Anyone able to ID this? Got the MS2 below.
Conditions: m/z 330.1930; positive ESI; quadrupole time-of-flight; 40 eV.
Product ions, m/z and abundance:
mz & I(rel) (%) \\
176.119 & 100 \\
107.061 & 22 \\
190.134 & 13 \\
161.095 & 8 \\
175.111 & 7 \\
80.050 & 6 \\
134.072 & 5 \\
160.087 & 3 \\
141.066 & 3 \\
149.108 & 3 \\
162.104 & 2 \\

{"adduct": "[M+H]+", "neutral_mass": "329.1852", "precursor_ion": "C17H24N5O2+", "fragments": "190.134 C11H16N3+, 176.119 C10H14N3+, 160.087 C9H10N3+, 149.108 C9H13N2+, 141.066 C6H9N2O2+, 134.072 C7H8N3+, 107.061 C6H7N2+", "formula": "C17H23N5O2", "rdbe": "9", "groups": "tertiary amine; pyrimidine", "smiles": "CC(C)c1ncc2c(n1)CN(Cc1cc(=O)n(C)c(=O)n1C)CC2"}
